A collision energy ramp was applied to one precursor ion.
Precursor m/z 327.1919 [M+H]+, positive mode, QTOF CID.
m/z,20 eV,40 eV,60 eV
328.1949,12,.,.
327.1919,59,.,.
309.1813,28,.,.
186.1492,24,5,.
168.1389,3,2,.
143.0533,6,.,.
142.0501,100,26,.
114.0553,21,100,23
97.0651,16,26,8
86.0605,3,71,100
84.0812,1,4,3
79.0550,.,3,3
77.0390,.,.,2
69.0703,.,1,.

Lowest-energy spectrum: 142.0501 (C6H8NO3+) on top. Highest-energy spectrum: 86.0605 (C4H8NO+) on top.
FRAGMENTS	309.1813 C16H25N2O4+; 186.1492 C10H20NO2+; 142.0501 C6H8NO3+; 114.0553 C5H8NO2+; 97.0651 C6H9O+; 86.0605 C4H8NO+
FORMULA	C16H26N2O5
SMILES	CC1(C)CN(C(=O)CN2CCOCC2=O)CC2(CCCOC2)O1
